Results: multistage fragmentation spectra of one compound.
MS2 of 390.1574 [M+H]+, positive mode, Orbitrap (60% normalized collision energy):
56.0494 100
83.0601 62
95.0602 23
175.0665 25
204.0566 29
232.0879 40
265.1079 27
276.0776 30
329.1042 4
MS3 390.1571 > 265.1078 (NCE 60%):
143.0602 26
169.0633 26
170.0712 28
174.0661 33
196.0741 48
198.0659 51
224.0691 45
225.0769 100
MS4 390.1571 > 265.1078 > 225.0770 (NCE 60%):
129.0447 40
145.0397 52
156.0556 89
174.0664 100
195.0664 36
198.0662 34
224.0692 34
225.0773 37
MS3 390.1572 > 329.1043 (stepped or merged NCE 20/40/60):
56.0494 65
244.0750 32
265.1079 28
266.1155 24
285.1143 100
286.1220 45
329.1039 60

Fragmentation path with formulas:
C18H21FN5O4+ -(C3H8FNO3)-> C15H13N4O+ -(C3H4)-> C12H9N4O+
C18H21FN5O4+ -(C2H7NO)-> C16H14FN4O3+
formula: C18H20FN5O4
smiles: CON=C1CN(c2nc3c(cc2F)c(=O)c(C(=O)O)cn3C2CC2)CC1CN
name: Gemifloxacin
